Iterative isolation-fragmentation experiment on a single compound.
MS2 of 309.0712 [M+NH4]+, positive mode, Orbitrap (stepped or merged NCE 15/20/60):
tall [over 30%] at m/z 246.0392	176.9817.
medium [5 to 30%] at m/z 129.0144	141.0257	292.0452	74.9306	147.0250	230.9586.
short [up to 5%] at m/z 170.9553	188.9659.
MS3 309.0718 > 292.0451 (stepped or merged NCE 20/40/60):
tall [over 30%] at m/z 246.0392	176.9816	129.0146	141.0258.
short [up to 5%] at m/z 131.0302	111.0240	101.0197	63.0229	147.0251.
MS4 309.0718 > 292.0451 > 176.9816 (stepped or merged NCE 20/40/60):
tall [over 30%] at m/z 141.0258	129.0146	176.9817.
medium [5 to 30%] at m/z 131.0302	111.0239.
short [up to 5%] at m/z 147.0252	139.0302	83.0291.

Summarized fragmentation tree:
C11H15F2N2O4S+ -(H3N)-> C11H12F2NO4S+ -(C5H9NO2)-> C6H3F2O2S+
Q: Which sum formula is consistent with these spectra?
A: C11H11F2NO4S
Q: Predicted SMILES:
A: C1CC(C(=O)O)N(S(=O)(=O)c2c(F)cccc2F)C1
